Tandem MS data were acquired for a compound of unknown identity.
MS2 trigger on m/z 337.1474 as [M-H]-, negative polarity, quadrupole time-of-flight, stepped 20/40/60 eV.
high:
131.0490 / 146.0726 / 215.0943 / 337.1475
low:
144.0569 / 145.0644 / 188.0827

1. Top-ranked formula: C19H19FN4O
2. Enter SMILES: CCc1nc2c(C(=O)NC3CC(c4ccccc4F)C3)ccnc2[nH]1
